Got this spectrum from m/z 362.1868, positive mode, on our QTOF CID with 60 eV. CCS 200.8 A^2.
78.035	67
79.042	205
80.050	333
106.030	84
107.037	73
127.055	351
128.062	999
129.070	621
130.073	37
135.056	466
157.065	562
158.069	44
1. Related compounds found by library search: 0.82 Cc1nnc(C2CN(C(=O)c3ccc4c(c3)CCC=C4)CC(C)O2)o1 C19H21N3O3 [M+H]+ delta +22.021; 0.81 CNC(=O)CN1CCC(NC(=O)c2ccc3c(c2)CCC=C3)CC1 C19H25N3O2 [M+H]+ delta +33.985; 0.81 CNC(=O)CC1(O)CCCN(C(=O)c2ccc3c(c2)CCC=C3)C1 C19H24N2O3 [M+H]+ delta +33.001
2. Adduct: [M+H]+
3. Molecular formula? C22H23N3O2
4. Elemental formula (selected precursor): C22H24N3O2+
5. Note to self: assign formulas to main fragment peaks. 157.065 C11H9O+; 135.056 C7H7N2O+; 129.070 C10H9+; 128.062 C10H8+; 127.055 C10H7+
6. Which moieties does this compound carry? amide, benzene ring, pyridine, piperidine
7. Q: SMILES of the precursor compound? O=C(NC1CCN(C(=O)c2ccncc2)CC1)c1ccc2c(c1)CCC=C2
